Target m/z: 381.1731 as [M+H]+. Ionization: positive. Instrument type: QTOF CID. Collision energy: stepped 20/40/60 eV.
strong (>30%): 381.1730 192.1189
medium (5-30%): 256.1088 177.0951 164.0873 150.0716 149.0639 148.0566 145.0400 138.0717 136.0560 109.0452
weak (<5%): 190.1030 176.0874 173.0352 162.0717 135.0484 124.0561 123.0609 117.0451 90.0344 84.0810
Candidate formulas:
C18H22F2N4O3 (-0.5 ppm), C21H21FN4O2 (+2.5 ppm), C24H28S2 (+6.8 ppm), C16H30ClN2O4P (+7.0 ppm); 94 CHNOPSFCl formulas within 10 ppm
Based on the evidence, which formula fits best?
C21H21FN4O2
Major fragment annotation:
192.1189 C12H15FN+, 164.0873 C10H11FN+, 136.0560 C8H7FN+
Tentative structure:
Cc1cc(F)ccc1N1CCCC(NC(=O)c2n[nH]c(=O)c3ccccc23)C1
